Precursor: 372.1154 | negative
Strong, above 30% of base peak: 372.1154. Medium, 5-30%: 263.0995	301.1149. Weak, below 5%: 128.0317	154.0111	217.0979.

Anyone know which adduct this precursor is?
[M-H]-
Formulas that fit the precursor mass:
C22H16FN3O2 (+0.1 ppm), C14H17F6N3O2 (+0.5 ppm), C15H21F5NO2P (-0.9 ppm), C14H26ClFNO5P (+1.5 ppm), C19H17F2N3O3 (-3.0 ppm); 54 CHNOPSFCl formulas within 5 ppm
So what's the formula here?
C19H17F2N3O3
Assigned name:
GLP-26
Best-matching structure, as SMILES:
N(CC#C)C(=O)C(=O)c1c(C)c(C(=O)Nc2ccc(F)c(F)c2)n(C)c1C
Instrument:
Orbitrap ID-X
Which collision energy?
NCE 20%
